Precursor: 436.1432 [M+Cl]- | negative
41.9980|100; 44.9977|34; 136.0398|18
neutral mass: 401.1739
candidate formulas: C24H23N3O3 (-0.4 ppm), C18H37Cl2NS2 (-1.6 ppm), C17H28FN5OS2 (+4.7 ppm); 53 CHNOPSFCl formulas within 5 ppm
formula: C24H23N3O3
diagnostic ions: 41.9980 = cyanate
smiles: O=C(Nc1ccc(CNC(=O)c2ccccc2OCC2CC2)cc1)c1ccncc1
instrument: Orbitrap ID-X
collision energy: NCE 60
